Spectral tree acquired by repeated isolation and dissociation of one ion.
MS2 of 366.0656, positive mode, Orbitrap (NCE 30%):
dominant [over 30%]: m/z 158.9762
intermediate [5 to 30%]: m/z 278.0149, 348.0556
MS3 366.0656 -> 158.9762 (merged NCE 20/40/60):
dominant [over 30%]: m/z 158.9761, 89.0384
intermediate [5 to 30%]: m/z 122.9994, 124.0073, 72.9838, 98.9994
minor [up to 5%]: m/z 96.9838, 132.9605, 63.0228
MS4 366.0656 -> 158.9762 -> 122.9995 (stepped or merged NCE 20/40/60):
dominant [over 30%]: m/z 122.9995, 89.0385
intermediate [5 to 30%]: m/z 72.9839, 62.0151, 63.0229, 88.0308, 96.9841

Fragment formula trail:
C18H18Cl2NO3+ -(C11H13NO3)-> C7H5Cl2+ -(ClH)-> C7H4Cl+
{"adduct": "[M+H]+", "formula": "C18H17Cl2NO3", "smiles": "CC(C)C(=O)Nc1cccc(C(=O)OCc2ccc(Cl)c(Cl)c2)c1"}
